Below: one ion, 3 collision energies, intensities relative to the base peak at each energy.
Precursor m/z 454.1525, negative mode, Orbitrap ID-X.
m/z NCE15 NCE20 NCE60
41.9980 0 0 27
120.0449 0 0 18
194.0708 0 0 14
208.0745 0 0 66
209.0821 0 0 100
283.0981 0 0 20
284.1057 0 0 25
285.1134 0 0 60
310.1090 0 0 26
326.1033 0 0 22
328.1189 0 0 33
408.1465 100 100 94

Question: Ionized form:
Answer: [M+HCOO]-
Question: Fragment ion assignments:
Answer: 408.1465 C24H18N5O2-, 328.1189 C19H14N5O-, 326.1033 C19H12N5O-, 120.0449 C7H6NO-, 41.9980 CNO-
Question: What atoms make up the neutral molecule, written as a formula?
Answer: C24H19N5O2
Question: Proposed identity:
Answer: N-[(FURAN-2-YL)METHYL]-3-({2-PHENYLIMIDAZO[1,2-A]PYRAZIN-3-YL}AMINO)BENZAMIDE
Question: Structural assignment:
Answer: O=C(NCc1ccco1)c1cccc(Nc2c(-c3ccccc3)nc3cnccn23)c1
